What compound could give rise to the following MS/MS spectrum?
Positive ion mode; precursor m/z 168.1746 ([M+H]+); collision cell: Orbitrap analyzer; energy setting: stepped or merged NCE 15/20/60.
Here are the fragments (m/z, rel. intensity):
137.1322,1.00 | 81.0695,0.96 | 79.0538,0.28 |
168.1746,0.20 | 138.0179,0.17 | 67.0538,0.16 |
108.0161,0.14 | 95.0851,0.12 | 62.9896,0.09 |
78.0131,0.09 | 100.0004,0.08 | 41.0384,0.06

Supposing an [M+H]+ ion, M works out to 168.1746 - 1.0073 = 167.1673 Da.
There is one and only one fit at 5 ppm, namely C11H21N (error -0.5 ppm, RDBE 2).
Can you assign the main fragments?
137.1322 C10H17+, loss of methylamine (CH5N)
95.0851 C7H11+, loss of C4H11N
81.0695 C6H9+, loss of C5H13N
79.0538 C6H7+, loss of C5H15N
67.0538 C5H7+, loss of C6H15N
Structural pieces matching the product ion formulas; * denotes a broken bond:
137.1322 *C1(C)C2CCC(C2)C1(C)C
67.0538 *C1CCC(*)C1
Identified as N,2,3,3-tetramethylbicyclo[2.2.1]heptan-2-amine (C11H21N); SMILES: N(C)C1(C)C2CCC(C2)C1(C)C
Which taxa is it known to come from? Wettsteinia inversa
